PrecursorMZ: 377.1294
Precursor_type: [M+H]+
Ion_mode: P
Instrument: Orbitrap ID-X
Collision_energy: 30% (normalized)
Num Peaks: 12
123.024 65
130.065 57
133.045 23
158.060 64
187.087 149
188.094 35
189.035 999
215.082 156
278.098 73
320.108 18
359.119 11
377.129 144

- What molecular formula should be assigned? C22H17FN2O3
- Tentative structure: CN(Cc1cc(=O)[nH]c2ccccc12)C(=O)c1ccc(-c2ccc(F)cc2)o1
